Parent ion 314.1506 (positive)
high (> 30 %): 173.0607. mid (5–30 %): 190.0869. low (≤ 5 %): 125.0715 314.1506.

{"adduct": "[M+H]+", "candidate_formulas": "C14H20FN3O4 (-1.5 ppm), C17H19N3O3 (+2.2 ppm), C14H23ClF3NO (+4.1 ppm), C13H25ClFNO4 (-7.3 ppm), C12H17F2N7O (-9.4 ppm); 35 CHNOPSFCl formulas within 10 ppm", "formula": "C17H19N3O3", "fragments": "190.0869 C11H12NO2+, 173.0607 C11H9O2+", "smiles": "CCc1ccc2occ(C(=O)NC(C)(C)c3noc(C)n3)c2c1", "instrument": "Bruker timsTOF Pro 2", "collision_energy": "20 eV", "ccs": "174.6"}
